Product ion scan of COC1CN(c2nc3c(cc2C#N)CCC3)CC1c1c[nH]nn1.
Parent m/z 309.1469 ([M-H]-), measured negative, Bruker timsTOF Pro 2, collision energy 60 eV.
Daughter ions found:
94.029: 9 | 94.041: 52 (C4H4N3-) | 95.049: 15 | 118.041: 7 (C6H4N3-) | 123.041: 8 | 123.046: 14 | 131.060: 7 (C8H7N2-) | 141.044: 14 (C9H5N2-) | 158.071: 100 (C9H8N3-) | 193.076: 8 (C13H9N2-) | 206.072: 14 (C13H8N3-) | 208.087: 21 (C13H10N3-)
